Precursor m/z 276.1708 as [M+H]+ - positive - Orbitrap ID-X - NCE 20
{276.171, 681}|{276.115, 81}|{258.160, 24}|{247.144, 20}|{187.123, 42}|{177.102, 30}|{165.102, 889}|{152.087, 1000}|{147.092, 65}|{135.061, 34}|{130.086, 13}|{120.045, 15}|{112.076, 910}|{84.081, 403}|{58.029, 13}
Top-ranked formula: C15H21N3O2
For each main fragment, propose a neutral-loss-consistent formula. 165.102 C9H13N2O+, 112.076 C6H10NO+, 84.081 C5H10N+
